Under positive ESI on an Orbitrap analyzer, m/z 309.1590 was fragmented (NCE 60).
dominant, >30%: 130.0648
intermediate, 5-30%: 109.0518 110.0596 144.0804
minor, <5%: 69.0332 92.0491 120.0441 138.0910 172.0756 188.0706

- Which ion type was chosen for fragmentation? [M+H]+
- What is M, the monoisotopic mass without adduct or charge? 308.1525
- The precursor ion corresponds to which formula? C19H21N2O2+
- Product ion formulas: 130.0648 C9H8N+; 110.0596 C6H8NO+; 109.0518 C6H7NO+
- Composition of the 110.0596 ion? C6H8NO+
- Single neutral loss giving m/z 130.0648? C10H13NO2
- State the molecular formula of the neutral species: C19H20N2O2
- Hydrogen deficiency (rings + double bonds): 11
- Structural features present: amide; benzene ring; indole
- Annotation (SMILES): CCOc1ccccc1NC(=O)CCc1cccc2[nH]ccc12
- Compound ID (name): N-(2-ETHOXYPHENYL)-3-(1H-INDOL-4-YL)PROPANAMIDE
